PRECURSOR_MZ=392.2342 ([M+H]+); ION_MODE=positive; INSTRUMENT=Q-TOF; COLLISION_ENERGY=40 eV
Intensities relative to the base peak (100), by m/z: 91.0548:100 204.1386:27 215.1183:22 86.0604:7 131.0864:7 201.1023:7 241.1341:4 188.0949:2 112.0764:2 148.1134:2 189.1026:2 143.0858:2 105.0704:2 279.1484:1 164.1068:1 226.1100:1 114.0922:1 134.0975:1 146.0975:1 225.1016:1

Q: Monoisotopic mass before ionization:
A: 391.2260
Q: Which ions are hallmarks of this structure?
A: 91.0548 = benzyl/tropylium
Q: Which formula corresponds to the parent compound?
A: C24H29N3O2
Q: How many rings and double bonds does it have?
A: 12
Q: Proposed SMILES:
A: Cc1coc(-c2cc(NC(C)C3CN(Cc4ccccc4)CCO3)ccc2C)n1
